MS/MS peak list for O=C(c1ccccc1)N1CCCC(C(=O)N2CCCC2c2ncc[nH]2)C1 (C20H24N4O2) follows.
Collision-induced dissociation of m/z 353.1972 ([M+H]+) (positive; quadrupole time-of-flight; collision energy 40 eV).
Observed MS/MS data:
Mass         rel_int      assignment
======================================
353.1971     5            C20H25N4O2+
216.1022     9            C13H14NO2+
188.1073     17           C12H14NO+
138.1029     5            C7H12N3+
121.0763     62           C7H9N2+
119.0608     4            C7H7N2+
111.0919     2            C6H11N2+
106.0527     3            C6H6N2+
105.0339     100          C7H5O+
77.0392      9            C6H5+
69.0455      4            C3H5N2+
CCS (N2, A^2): 179.4
